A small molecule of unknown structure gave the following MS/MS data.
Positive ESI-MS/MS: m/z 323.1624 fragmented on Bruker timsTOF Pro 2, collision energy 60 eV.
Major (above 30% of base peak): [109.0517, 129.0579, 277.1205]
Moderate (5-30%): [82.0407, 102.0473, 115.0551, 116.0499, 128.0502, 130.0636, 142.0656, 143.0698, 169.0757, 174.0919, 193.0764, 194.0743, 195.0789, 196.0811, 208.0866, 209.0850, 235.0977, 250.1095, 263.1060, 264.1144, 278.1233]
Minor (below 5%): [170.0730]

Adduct [M+H]+ -> M = 323.1624 - 1.0073 = 322.1551 Da
Tolerance 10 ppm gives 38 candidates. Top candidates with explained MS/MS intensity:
C14H19FN6O2 -0.7 ppm, 80%
C15H23N4O2P -2.3 ppm, 84%
C17H18N6O +2.8 ppm, 91%
C16H22N2O5 +7.0 ppm, 84%
C17H18N6O was retained as the molecular formula: +2.8 ppm, RDBE 12, best fragment agreement.
Which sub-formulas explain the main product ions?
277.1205 C15H13N6+, loss of C2H6O
263.1060 C14H11N6+, loss of C3H8O
174.0919 C11H12NO+, loss of C6H7N5
169.0757 C11H9N2+, loss of C6H10N4O
142.0656 C10H8N+, loss of C7H11N5O
129.0579 C9H7N+, loss of C8H12N5O
128.0502 C9H6N+, loss of C8H13N5O
116.0499 C8H6N+, loss of C9H13N5O
115.0551 C9H7+, loss of C8H12N6O
In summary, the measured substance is COCCn1ccc2cc(Nc3cc(C)nc4ncnn34)ccc21, of composition C17H18N6O.
